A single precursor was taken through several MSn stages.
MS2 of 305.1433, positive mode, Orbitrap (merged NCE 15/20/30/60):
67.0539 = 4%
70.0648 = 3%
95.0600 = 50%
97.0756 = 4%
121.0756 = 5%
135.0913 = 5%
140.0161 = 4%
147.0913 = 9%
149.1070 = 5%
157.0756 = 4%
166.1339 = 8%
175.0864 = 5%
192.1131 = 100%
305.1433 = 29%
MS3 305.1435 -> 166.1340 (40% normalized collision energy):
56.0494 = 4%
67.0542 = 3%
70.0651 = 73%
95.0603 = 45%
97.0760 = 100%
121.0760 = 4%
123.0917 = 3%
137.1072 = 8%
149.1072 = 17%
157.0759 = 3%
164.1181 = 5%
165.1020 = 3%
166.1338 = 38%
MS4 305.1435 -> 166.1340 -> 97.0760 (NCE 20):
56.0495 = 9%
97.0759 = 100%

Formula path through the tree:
C15H21N4OS+ -(C6H5NOS)-> C9H16N3+ -(C4H7N)-> C5H9N2+
ADDUCT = [M+H]+
FORMULA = C15H20N4OS
SMILES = Cc1cscc1NC(=O)N1CCCC(c2ccn(C)n2)C1
